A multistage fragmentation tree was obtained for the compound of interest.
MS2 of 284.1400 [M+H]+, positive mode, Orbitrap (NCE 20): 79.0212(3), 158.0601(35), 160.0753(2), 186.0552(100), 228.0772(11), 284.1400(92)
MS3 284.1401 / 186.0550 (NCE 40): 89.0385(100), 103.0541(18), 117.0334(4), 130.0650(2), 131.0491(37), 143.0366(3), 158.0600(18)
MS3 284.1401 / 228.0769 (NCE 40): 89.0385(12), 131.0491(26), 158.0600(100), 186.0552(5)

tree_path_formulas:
C16H18N3O2+, minus C4H8 gives C12H10N3O2+
{"formula": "C16H17N3O2", "smiles": "CC(C)Cc1noc(-c2cc3ccccc3c(=O)n2C)n1"}
